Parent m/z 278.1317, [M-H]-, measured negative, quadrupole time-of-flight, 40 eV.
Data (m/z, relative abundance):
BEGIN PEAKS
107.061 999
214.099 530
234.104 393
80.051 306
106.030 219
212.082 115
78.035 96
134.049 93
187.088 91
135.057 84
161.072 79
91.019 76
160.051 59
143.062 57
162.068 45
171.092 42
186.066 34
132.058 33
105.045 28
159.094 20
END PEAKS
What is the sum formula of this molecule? C14H18FN3O2. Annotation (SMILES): CC1Cc2c(C(=O)N3CCC=C(F)C3)n[nH]c2C(C)O1.
